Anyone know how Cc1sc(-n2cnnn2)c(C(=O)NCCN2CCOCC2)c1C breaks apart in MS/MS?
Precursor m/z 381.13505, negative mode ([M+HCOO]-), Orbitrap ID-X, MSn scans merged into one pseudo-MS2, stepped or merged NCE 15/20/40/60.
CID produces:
strong (>30%): 154.09843 194.03913 307.12301
medium (5-30%): 41.01433 44.99764 151.03331 152.01735 [C7H6NOS-]
weak (<5%): 220.05481
